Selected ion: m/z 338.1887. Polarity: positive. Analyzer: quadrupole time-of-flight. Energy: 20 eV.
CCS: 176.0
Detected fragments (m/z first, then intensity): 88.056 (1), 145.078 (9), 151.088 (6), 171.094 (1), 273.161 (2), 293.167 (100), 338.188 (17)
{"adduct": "[M+H]+", "neutral_mass": "337.1802", "precursor_ion": "C17H25FN3O3+", "fragments": "293.167 C16H22FN2O2+, 145.078 C6H10FN2O+", "formula": "C17H24FN3O3", "smiles": "Cc1cccc(C)c1OCCNC(=O)CN1CC(F)CC1C(N)=O"}
